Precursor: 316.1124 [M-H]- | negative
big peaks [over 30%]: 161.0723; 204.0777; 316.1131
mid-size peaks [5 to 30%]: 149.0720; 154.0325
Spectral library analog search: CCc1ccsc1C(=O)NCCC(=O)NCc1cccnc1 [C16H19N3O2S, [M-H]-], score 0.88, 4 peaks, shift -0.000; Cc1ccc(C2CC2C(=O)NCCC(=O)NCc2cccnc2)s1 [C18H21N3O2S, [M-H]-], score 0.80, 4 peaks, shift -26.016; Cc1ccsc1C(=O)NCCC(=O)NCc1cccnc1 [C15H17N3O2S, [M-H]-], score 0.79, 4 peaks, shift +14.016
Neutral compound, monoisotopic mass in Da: 317.1198
Formula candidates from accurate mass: C16H19N3O2S (-0.4 ppm), C13H18ClF2N5 (-6.9 ppm), C14H18F3N3S (+7.3 ppm), C11H25FNO4PS (-9.2 ppm); 50 CHNOPSFCl formulas within 10 ppm
Provide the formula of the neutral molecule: C16H19N3O2S
Assigned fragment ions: 204.0777 C10H10N3O2-; 161.0723 C9H9N2O-; 154.0325 C7H8NOS-; 149.0720 C8H9N2O-
Unsaturation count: 9
Identify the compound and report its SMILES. CCc1ccsc1C(=O)NCCC(=O)NCc1ccncc1
Which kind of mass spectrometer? Bruker timsTOF Pro 2
Which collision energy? 20 eV
Collision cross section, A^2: 175.6
